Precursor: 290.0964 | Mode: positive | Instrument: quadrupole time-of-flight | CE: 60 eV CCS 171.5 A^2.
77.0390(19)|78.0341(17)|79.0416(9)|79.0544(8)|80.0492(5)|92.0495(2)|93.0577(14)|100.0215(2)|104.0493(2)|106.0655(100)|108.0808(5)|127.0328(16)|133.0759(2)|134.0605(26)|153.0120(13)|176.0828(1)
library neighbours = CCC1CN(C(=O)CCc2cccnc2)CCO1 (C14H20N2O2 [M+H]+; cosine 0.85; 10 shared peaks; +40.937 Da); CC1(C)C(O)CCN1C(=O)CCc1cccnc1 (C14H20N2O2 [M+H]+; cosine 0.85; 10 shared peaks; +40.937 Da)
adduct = [M+H]+
neutral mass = 289.0885
formula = C14H15N3O2S
fragments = 153.0120 C6H5N2OS+; 134.0605 C8H8NO+; 127.0328 C5H7N2S+; 106.0655 C7H8N+; 93.0577 C6H7N+; 79.0416 C5H5N+; 78.0341 C5H4N+; 77.0390 C6H5+
groups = amide, pyridine, thiazole
smiles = CCc1cnccc1C(=O)Nc1nc2c(s1)COCC2
